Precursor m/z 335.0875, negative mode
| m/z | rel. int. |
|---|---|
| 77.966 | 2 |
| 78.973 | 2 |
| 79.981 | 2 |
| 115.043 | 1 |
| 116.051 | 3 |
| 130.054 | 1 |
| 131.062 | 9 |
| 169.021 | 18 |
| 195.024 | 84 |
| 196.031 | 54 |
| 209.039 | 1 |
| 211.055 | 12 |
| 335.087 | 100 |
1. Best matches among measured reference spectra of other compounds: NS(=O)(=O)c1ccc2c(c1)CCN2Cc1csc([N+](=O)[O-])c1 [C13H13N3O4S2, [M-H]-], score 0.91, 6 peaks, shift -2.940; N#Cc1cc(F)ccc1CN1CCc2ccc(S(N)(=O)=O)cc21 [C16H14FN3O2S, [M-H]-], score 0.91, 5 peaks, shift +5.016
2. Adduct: [M-H]-
3. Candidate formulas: C16H17FN2O3S (+1.1 ppm), C14H22FO4PS (-3.8 ppm), C16H20ClF3S (+6.4 ppm), C21H17ClO2 (+9.1 ppm), C12H13FN8OS (+9.1 ppm); 93 CHNOPSFCl formulas within 10 ppm
4. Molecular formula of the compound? C16H17FN2O3S
5. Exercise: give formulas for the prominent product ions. 211.055 C9H11N2O2S-, 196.031 C8H8N2O2S-, 116.051 C8H6N-
6. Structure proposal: COc1ccc(CN2CCc3ccc(S(N)(=O)=O)cc32)cc1F
7. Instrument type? Bruker timsTOF Pro 2
8. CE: stepped 20/40/60 eV
9. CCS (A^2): 184.8
